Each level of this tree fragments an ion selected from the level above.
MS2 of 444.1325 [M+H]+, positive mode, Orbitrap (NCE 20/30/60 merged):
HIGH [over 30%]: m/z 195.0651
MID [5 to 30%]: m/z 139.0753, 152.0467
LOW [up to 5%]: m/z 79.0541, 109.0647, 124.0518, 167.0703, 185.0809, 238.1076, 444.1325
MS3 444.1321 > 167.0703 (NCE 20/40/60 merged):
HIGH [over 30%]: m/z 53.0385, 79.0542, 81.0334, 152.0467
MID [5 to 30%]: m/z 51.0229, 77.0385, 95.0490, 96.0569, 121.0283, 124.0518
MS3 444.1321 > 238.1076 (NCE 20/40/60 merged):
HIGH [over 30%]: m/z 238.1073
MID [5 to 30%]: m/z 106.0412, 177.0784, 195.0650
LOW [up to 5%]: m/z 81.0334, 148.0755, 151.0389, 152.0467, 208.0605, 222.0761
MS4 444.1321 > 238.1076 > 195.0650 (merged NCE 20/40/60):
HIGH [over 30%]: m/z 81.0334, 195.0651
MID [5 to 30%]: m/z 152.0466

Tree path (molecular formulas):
C22H23ClN3O5+ -(C13H12ClN3O2)-> C9H11O3+
C22H23ClN3O5+ -(C10H7ClN2O)-> C12H16NO4+ -(C2H5N)-> C10H11O4+
So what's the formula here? C22H22ClN3O5
Candidate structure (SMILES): COc1cc(C(=O)NCCn2nc(-c3ccc(Cl)cc3)ccc2=O)cc(OC)c1OC
